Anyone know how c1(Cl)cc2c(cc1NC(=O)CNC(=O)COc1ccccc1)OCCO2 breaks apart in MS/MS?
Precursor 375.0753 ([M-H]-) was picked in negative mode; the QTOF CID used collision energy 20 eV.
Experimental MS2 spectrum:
>30%: 375.0756 [C18H16ClN2O5-]
5-30%: 93.0351 [C6H5O-],134.0608 [C8H8NO-],184.0164 [C8H7ClNO2-],190.0505 [C10H8NO3-],239.0233 [C10H8ClN2O3-],241.0381 [C10H10ClN2O3-],242.0225,281.0342 [C12H10ClN2O4-],317.0702 [C16H14ClN2O3-]
<5%: 155.9855 [C6H3ClNO2-],164.0710 [C9H10NO2-]
Ion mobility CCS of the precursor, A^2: 191.0
